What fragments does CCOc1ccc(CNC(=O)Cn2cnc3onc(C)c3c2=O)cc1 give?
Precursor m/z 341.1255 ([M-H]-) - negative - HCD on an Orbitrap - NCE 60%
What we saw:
**Strong [over 30%]** 65.9983 149.0232 [C6H3N3O2-] 150.0310 [C6H4N3O2-] 121.0044 [C5HN2O2-]
**Medium [5 to 30%]** 82.0172 107.0125 [C4HN3O-] 123.0201 181.0132
